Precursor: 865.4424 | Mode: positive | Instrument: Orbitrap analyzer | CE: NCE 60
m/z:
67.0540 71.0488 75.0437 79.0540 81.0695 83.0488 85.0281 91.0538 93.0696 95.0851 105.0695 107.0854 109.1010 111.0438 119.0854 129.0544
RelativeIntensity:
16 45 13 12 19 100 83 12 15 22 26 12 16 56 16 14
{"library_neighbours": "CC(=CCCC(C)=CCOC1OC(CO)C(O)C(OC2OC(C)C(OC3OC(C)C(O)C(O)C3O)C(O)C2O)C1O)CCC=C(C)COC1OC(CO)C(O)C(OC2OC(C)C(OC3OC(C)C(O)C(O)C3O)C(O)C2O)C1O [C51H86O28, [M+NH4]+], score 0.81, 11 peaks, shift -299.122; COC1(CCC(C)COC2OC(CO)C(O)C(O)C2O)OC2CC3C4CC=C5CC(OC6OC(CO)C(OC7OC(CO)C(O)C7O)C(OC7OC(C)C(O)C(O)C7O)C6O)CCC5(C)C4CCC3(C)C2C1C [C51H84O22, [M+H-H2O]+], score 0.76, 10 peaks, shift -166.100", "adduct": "[M+H]+", "formula": "C41H68O19", "precursor_ion": "C41H69O19+", "fragments": "119.0854 C9H11+; 111.0438 C6H7O2+; 105.0695 C8H9+; 95.0851 C7H11+; 85.0281 C4H5O2+; 83.0488 C5H7O+; 81.0695 C6H9+; 71.0488 C4H7O+", "class": "Prenol lipids / Terpene glycosides", "smiles": "C=CC(C)(O)CCC=C(C)CCC=C(C)COC1OC(C)C(OC2OC(C)C(OC3OC(C)C(OC4OC(C)C(OC(C)=O)C(O)C4O)C(O)C3O)C(O)C2O)C(O)C1O"}
